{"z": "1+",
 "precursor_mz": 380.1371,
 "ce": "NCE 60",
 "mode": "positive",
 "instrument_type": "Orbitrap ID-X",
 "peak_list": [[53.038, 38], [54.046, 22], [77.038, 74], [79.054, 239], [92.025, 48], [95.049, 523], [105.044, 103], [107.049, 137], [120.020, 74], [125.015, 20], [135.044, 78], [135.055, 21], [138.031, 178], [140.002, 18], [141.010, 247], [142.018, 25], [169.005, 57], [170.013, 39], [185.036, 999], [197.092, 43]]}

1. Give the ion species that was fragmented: [M+H]+
2. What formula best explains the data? C18H22ClN3O4
3. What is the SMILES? COc1cc(CNC(=O)c2n[nH]c3c2CC(C)OC3C)cc(Cl)c1OC
